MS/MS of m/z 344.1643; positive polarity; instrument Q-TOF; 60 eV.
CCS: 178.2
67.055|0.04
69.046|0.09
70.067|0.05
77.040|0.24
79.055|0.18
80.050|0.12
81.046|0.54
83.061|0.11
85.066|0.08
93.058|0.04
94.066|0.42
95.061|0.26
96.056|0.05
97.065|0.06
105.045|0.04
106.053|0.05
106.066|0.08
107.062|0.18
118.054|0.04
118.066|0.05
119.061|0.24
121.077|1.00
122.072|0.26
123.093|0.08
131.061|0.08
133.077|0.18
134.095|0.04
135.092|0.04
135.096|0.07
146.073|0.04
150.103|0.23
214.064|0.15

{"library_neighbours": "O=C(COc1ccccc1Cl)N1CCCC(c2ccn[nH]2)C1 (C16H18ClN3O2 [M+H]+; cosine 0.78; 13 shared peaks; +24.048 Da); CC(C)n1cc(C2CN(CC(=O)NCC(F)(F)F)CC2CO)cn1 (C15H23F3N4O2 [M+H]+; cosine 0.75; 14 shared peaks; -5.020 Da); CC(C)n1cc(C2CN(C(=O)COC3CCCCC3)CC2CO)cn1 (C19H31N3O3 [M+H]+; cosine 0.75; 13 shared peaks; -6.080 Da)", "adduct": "[M+H]+", "neutral_mass": "343.1566", "candidate_formulas": "C15H25N3O4S (+1.3 ppm), C14H27ClFNO5 (+2.5 ppm), C16H18FN7O (+3.9 ppm); 50 CHNOPSFCl formulas within 10 ppm", "formula": "C15H25N3O4S", "rdbe": "5", "groups": "methoxy, sulfonamide, piperidine, pyrazole", "smiles": "COC(CS(=O)(=O)N1CCCC(c2ccn[nH]2)C1)C1CCOC1"}
